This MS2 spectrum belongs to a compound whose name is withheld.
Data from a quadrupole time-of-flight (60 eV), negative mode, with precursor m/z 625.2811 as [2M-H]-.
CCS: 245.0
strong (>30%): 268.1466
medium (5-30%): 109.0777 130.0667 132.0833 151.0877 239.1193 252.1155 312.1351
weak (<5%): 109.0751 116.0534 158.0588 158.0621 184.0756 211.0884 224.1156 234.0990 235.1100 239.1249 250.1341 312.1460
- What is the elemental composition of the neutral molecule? C17H19N3O3
- Present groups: carboxylic acid, amide, benzene ring, pyrazole
- Canonical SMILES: c1(C(=O)N2CC(CC(=O)O)c3ccccc32)c(C)nn(C)c1C
